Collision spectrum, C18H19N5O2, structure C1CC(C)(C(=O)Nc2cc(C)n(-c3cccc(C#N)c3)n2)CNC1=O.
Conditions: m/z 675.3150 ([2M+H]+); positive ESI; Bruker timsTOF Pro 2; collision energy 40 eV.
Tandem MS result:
- [112.0758, 3] <C6H10NO+>
- [199.0982, 8] <C11H11N4+>
- [309.1352, 53] <C17H17N4O2+>
- [338.1617, 100] <C18H20N5O2+>
Collision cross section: 242.0
